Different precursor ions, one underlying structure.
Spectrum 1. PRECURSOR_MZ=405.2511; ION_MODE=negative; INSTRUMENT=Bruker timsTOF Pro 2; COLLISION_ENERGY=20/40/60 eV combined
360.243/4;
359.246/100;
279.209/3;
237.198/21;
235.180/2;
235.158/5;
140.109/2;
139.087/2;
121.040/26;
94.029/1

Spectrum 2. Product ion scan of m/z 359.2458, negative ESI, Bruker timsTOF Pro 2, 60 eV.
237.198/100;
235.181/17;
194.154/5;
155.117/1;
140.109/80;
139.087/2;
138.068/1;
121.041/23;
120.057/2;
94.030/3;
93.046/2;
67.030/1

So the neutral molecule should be 360.2529 from 405.2511 as [M+HCOO]-, 360.2531 from 359.2458 as [M-H]-.
Q: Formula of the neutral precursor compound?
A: C20H32N4O2
Q: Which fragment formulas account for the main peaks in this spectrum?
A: from the [M-H]- precursor, 237.198 C14H25N2O-, 235.181 C14H23N2O-, 194.154 C12H20NO-, 140.109 C8H14NO-, 121.041 C6H5N2O-
Q: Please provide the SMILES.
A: CC1CN(C(=O)CCc2c[nH]cn2)CC1CNC(=O)CC1CCCCC1
Q: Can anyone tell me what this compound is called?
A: rac-2-cyclohexyl-N-{[(3R,4S)-1-[3-(1H-imidazol-4-yl)propanoyl]-4-methylpyrrolidin-3-yl]methyl}acetamide
